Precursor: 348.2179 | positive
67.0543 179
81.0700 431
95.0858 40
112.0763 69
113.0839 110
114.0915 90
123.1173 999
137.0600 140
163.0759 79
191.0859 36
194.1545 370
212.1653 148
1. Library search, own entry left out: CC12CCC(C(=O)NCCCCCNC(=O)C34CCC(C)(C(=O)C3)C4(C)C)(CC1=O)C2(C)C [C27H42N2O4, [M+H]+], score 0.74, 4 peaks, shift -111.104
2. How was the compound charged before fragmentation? [M+H]+
3. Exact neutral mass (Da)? 347.2097
4. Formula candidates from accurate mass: C20H29NO4 (+2.8 ppm), C15H29F4NO3 (+6.5 ppm), C15H27F2N5O2 (-7.7 ppm), C17H31ClFN3O (-9.6 ppm), C18H28F3NO2 (+9.8 ppm); 22 CHNOPSFCl formulas within 10 ppm
5. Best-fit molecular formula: C20H29NO4
6. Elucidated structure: COc1ccc2c(c1)OCCN(C(=O)C(C)(C)C1CCC(O)CC1)C2
7. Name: 2-(4-hydroxycyclohexyl)-1-(8-methoxy-2,3,4,5-tetrahydro-1,4-benzoxazepin-4-yl)-2-methylpropan-1-one
8. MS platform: Bruker timsTOF Pro 2
9. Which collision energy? 40 eV
10. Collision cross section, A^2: 183.1
